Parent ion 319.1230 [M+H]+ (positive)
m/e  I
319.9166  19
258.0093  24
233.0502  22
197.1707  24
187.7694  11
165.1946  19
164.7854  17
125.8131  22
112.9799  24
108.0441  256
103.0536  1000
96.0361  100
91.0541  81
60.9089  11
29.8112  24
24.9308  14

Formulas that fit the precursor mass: C15H18N4O2S (+2.1 ppm), C11H23FO7S (+2.7 ppm), C12H17ClF2N6 (-4.4 ppm); 59 CHNOPSFCl formulas within 10 ppm. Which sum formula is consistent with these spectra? C15H18N4O2S. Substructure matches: amide; benzene ring. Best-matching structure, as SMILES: CS(=O)c1nncn1CC(=O)NC1(c2ccccc2)CCC1. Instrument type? Bruker timsTOF Pro 2. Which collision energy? 60 eV.
